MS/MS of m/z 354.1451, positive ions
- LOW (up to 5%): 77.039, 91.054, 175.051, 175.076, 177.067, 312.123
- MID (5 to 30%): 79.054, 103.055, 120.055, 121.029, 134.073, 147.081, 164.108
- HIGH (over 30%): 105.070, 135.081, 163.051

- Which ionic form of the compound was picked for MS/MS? [M+H]+
- Which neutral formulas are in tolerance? C19H19N3O4 (+0.8 ppm), C11H23N5O6S (+2.6 ppm), C20H15N7 (-3.0 ppm), C16H26ClF2NOS (-3.8 ppm); 67 CHNOPSFCl formulas within 10 ppm
- Elemental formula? C19H19N3O4
- Substructure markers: 91.054 = benzyl/tropylium, 77.039 = phenyl
- SMILES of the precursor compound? COc1ccc(CCNC(=O)COc2ccc(-c3nnco3)cc2)cc1
- Which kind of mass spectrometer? Bruker timsTOF Pro 2
- Energy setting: 40 eV
- Collision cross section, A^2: 172.0
